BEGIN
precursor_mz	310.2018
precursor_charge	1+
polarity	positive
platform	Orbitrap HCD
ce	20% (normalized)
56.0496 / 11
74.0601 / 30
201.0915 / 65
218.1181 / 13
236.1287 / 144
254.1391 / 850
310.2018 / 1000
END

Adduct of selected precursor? [M+H]+. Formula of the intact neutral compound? C17H27NO4. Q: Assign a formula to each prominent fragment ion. 254.1391 C13H20NO4+; 236.1287 C13H18NO3+; 201.0915 C13H13O2+. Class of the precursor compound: Benzenoids / Tetralins. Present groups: alcohol; secondary amine; benzene ring. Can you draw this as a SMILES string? CC(C)(C)NCC(O)COc1cccc2c1CC(O)C(O)C2. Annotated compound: nadolol.
